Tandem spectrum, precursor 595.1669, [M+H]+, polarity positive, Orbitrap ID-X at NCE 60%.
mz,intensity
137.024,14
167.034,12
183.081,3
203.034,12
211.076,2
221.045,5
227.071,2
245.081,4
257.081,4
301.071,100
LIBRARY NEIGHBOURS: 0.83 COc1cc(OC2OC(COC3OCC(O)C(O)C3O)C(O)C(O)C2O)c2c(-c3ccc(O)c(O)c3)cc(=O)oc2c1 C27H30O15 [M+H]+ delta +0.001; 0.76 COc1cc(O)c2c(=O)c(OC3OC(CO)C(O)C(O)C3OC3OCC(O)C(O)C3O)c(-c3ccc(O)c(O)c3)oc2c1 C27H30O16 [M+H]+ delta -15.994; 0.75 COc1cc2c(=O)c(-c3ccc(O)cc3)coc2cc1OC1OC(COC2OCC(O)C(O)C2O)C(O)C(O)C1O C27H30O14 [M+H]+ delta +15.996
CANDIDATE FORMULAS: C24H29Cl2FN10OS (-1.9 ppm), C27H30O15 (+1.9 ppm), C24H33F2N2O9PS (-2.7 ppm), C24H34O15S (-3.7 ppm); 448 CHNOPSFCl formulas within 5 ppm
FORMULA: C27H30O15
CLASS: Coumarins and derivatives / Coumarin glycosides
NP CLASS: Shikimates and Phenylpropanoids; Coumarins
SMILES: COc1cc(OC2OC(COC3OCC(O)(CO)C3O)C(O)C(O)C2O)c2c(-c3ccc(O)c(O)c3)cc(=O)oc2c1
